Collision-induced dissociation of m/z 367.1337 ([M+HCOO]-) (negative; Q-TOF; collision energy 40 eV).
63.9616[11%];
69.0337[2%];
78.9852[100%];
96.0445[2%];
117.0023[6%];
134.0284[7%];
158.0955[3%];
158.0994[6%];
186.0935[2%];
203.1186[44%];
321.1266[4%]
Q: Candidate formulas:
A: C16H22N2O3S (+1.2 ppm), C16H20ClFN4 (-1.7 ppm), C13H20F6O2 (-3.9 ppm), C11H22F4N2O2S (+5.2 ppm); 44 CHNOPSFCl formulas within 10 ppm
Q: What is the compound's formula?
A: C16H22N2O3S
Q: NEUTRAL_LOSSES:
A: CH2O2 (formic acid from the adduct) to 321.1266
Q: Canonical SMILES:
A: O=C(NC1CCS(=O)(=O)C1)NC1CCCCc2ccccc21
